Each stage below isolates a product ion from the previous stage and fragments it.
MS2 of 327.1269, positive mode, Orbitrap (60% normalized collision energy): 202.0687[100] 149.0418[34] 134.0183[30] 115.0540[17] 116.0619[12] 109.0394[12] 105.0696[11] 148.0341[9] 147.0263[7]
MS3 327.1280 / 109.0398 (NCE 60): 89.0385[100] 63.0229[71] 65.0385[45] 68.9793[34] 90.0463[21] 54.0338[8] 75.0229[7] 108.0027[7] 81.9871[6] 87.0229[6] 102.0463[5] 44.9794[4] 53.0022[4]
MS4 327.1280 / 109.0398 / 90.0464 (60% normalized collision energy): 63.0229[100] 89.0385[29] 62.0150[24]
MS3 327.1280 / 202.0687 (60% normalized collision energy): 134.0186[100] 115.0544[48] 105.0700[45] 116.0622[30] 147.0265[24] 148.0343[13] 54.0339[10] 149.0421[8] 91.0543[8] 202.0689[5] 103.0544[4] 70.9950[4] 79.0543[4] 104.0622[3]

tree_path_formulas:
C17H19N4OS+, minus C12H14N2S gives C5H5N2O+
C17H19N4OS+, minus C5H7N3O gives C12H12NS+
1. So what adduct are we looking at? [M+H]+
2. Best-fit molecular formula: C17H18N4OS
3. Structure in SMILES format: Cc1sc(CCNC(=O)c2ccnn2C)nc1-c1ccccc1
